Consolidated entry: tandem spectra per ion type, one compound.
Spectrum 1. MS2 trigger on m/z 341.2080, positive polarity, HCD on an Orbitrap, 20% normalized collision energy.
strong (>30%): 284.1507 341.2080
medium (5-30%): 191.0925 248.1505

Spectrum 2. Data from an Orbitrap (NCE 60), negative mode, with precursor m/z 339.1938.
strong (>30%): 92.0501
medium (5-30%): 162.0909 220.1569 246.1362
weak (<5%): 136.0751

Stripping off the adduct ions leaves 340.2007 from 341.2080 as [M+H]+, 340.2011 from 339.1938 as [M-H]-.
{"formula": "C18H24N6O", "fragments": "from the [M+H]+ precursor, 284.1507 C15H18N5O+, 248.1505 C12H18N5O+, 191.0925 C9H11N4O+", "smiles": "Cc1nc(N2CCN(C)CC2)nc(C)c1NC(=O)Nc1ccccc1"}
